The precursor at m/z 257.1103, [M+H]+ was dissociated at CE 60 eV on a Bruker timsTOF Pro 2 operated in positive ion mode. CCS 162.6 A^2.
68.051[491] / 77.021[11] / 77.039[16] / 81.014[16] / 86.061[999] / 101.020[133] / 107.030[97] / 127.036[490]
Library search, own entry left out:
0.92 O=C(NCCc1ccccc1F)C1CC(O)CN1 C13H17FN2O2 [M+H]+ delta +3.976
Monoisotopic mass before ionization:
256.1023
Possible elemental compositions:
C14H18ClFO (0.0 ppm), C13H18FO2P (+0.7 ppm), C12H14F2N2O2 (+2.7 ppm), C11H19ClF2O2 (-4.5 ppm), C12H17FN2OS (-6.0 ppm); 17 CHNOPSFCl formulas within 10 ppm
Deduce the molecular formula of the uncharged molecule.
C12H14F2N2O2
Which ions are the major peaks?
127.036 C7H5F2+; 86.061 C4H8NO+; 68.051 C4H6N+
SMILES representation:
O=C(NCc1cc(F)cc(F)c1)C1CC(O)CN1
What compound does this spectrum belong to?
N-[(3,5-difluorophenyl)methyl]-4-hydroxypyrrolidine-2-carboxamide
